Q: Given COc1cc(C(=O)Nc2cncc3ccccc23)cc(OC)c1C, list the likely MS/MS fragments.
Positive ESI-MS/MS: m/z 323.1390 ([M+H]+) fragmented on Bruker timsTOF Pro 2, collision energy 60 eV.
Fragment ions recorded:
65.0389 7
77.0387 30 C6H5+
79.0544 21
80.0619 12
91.0545 100 C7H7+
93.0336 9
107.0493 7 C7H7O+
108.0572 22 C7H8O+
117.0575 11 C8H7N+
118.0653 8 C8H8N+
121.0288 30
123.0810 20 C8H11O+
128.0502 9 C9H6N+
135.0445 9 C8H7O2+
136.0521 32 C8H8O2+
145.0761 7 C9H9N2+
146.0606 6 C9H8NO+
151.0751 7 C9H11O2+
171.0558 10 C10H7N2O+
179.0707 6 C10H11O3+
CCS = 183.7
